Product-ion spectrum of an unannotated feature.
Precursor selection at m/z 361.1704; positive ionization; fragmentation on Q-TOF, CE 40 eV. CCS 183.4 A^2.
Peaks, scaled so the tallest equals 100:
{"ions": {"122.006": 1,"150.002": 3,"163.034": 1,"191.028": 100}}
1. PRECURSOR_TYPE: [M+H]+
2. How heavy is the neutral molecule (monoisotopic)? 360.1620
3. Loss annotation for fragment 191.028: C9H18N2O
4. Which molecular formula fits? C18H24N4O2S
5. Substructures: amide, tertiary amine, morpholine, pyrrolidine, thiophene, pyrazole
6. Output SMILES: CC1C(N2CCOCC2)CCN1C(=O)c1cn(C)nc1-c1cccs1
